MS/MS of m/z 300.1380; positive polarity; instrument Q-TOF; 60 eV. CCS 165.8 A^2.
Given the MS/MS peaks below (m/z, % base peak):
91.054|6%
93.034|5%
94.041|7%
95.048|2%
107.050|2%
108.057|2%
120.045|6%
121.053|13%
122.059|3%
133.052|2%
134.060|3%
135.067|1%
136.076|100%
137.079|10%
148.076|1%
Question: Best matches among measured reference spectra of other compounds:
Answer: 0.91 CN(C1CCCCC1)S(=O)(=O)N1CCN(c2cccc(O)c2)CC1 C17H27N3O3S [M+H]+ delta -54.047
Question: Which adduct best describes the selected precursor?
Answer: [M+H]+
Question: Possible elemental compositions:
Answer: C11H15F2N7O (+0.4 ppm), C13H21N3O3S (+1.2 ppm), C13H19ClFN5 (-1.9 ppm), C11H26NO4PS (-4.3 ppm), C10H19F2N3O5 (+4.8 ppm); 31 CHNOPSFCl formulas within 10 ppm
Question: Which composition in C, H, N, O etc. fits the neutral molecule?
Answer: C13H21N3O3S
Question: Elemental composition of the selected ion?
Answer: C13H22N3O3S+
Question: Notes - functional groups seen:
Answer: phenol; aniline nitrogen; sulfonamide; benzene ring; piperazine
Question: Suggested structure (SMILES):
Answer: C1CN(c2cccc(O)c2)CCN1S(=O)(=O)N(C)CC
